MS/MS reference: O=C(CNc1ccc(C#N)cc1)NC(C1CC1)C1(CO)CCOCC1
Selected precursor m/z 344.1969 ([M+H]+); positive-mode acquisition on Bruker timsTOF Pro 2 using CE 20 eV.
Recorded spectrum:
m/z | 相対強度 | 帰属
:--- | :--- | :---
95.0862 | 36 | C7H11+
107.0863 | 29 | C8H11+
121.1019 | 36 | C9H13+
131.0612 | 33 | C8H7N2+
139.1125 | 38 | C9H15O+
151.1123 | 30 | C10H15O+
176.0825 | 100 | C9H10N3O+
344.1973 | 70 | C19H26N3O3+
